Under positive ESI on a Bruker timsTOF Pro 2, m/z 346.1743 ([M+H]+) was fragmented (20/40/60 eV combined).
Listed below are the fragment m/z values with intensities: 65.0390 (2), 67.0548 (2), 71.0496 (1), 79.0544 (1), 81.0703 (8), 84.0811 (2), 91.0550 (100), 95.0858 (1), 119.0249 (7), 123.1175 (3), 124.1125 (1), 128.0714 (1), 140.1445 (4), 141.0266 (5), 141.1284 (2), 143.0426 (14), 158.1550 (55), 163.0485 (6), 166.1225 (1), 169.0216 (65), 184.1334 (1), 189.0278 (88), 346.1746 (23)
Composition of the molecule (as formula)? C16H22F3N3O2. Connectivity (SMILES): CC(C)CC1(CO)CCCN1C(=O)Nc1ccc(C(F)(F)F)nc1.
